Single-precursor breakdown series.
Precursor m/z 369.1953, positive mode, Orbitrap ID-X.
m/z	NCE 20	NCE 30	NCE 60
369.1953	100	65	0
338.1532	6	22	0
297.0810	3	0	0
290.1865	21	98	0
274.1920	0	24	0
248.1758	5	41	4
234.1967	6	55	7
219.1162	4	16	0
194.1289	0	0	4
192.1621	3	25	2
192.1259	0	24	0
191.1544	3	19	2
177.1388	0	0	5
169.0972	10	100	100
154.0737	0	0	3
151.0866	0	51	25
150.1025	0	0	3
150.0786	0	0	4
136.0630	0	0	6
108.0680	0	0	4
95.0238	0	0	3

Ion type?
[M+H]+
Peak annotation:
338.1532 C16H24N3O3S+, 290.1865 C16H24N3O2+, 274.1920 C16H24N3O+, 248.1758 C14H22N3O+, 234.1967 C14H24N3+, 219.1162 C9H19N2O2S+, 192.1259 C11H16N2O+, 151.0866 C8H11N2O+
Neutral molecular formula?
C17H28N4O3S
Best-matching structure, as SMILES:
CN=S1(=O)CCC2(CC1)CN(C(=O)c1nc[nH]c1C(C)(C)C)CCO2
